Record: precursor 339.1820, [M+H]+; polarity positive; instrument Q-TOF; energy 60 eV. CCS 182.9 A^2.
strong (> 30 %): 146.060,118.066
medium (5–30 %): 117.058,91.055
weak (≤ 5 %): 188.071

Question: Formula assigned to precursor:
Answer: C19H23N4O2+
Question: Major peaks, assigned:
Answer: 146.060 C9H8NO+, 118.066 C8H8N+, 117.058 C8H7N+, 91.055 C7H7+
Question: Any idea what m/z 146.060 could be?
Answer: C9H8NO+
Question: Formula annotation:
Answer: C19H22N4O2
Question: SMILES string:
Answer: c1ccn(C2CCCN(C(=O)c3ccc4c(c3)CCN4C(C)=O)C2)n1
